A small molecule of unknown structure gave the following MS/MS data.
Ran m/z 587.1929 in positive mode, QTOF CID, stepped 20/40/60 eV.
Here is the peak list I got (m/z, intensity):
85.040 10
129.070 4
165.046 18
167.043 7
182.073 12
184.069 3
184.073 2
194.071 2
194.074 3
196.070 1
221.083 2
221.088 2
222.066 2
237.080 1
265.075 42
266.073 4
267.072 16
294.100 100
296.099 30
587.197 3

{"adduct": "[2M+H]+", "neutral_mass": "293.0931", "precursor_ion": "C28H33Cl2N6O4+", "formula": "C14H16ClN3O2", "rdbe": "8", "groups": "amide; urea; benzene ring; pyrrolidine; aryl chloride", "smiles": "O=C1NCC(C(=O)N2CCCC2c2cccc(Cl)c2)N1"}
